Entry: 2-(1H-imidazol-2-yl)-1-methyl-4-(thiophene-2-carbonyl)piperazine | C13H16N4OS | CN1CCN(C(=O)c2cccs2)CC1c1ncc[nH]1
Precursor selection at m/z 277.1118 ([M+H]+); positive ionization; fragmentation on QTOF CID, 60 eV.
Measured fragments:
- s (>30%): 110.990 [C5H3OS+]
- m (5-30%): 82.995 [C4H3S+], 83.060 [C4H7N2+], 97.077 [C5H9N2+], 98.084 [C5H10N2+], 179.064 [C9H11N2S+]
- w (<5%): 69.044 [C3H5N2+]
